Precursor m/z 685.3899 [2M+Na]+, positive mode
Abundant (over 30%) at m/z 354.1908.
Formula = C17H25N5O2
Rdbe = 8
Instrument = Bruker timsTOF Pro 2
Collision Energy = 60 eV
Ccs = 260.7
